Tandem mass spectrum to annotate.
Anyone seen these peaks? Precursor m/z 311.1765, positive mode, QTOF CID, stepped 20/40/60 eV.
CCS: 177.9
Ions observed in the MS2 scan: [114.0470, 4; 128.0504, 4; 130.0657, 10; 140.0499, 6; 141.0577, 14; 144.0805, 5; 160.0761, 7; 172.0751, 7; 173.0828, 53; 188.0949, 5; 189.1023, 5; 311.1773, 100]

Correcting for [M+H]+, the parent compound comes out at 311.1765 - 1.0073 = 310.1692 Da.
Exam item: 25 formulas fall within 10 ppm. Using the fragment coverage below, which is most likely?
C12H22N8S +1.3 ppm, 95%
C19H22N2O2 +3.5 ppm, 100%
C14H28FO4P -5.5 ppm, 75%
C14H20F2N6 -8.1 ppm, 95%
C12H19FN8O +8.5 ppm, 95%
Fragment-based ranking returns C19H22N2O2; error = +3.5 ppm, RDBE = 10.
Given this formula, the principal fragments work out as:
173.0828 C11H11NO+, loss of C8H12NO
172.0751 C11H10NO+, loss of C8H13NO
160.0761 C10H10NO+, loss of C9H13NO
141.0577 C10H7N+, loss of C9H16NO2
130.0657 C9H8N+, loss of C10H15NO2
Verdict: COc1cc(CNC(=O)C2CC23CCCC3)c2ccccc2n1 (formula C19H22N2O2).
